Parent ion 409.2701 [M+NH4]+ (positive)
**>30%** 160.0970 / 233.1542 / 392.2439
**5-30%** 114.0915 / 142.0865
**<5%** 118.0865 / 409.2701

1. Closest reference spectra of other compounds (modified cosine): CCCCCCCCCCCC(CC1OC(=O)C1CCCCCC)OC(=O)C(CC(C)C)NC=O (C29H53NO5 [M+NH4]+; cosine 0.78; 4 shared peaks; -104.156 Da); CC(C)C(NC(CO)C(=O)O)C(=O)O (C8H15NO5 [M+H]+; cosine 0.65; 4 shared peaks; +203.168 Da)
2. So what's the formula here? C22H33NO5
3. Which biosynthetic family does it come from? Terpenoids; Sesquiterpenoids
4. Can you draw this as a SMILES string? CC(=O)NC(C(=O)OC1CCC(C)(C)C2CC=C3C(=O)OCC3C12C)C(C)C
5. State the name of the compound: Berkedrimane A
6. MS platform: Orbitrap ID-X
7. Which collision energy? 15% (normalized)
